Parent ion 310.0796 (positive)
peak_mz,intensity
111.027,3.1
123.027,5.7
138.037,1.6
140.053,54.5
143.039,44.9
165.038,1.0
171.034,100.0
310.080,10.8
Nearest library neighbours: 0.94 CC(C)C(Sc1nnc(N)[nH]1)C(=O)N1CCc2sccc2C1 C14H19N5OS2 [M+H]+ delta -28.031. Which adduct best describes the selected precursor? [M+H]+. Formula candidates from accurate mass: C12H15N5OS2 (+1.7 ppm), C9H11ClF3N7 (+2.2 ppm), C7H17ClFN3O7 (-5.1 ppm), C6H18Cl2FN7S (+5.7 ppm), C16H11N3O4 (-8.5 ppm); 57 CHNOPSFCl formulas within 10 ppm. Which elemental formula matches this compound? C12H15N5OS2. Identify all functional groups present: amide; thioether; thiophene. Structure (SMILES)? n1nc(N)[nH]c1SC(C)C(=O)N1CCc2sccc2C1. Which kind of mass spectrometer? Bruker timsTOF Pro 2. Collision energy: 20 eV. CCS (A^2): 175.7.
